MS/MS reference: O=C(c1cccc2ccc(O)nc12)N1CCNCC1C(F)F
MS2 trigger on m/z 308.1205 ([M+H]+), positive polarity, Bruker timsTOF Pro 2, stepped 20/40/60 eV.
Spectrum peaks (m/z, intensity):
89.0393 11
116.0502 33
144.0452 6
172.0404 100
308.1215 6
Collision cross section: 165.5
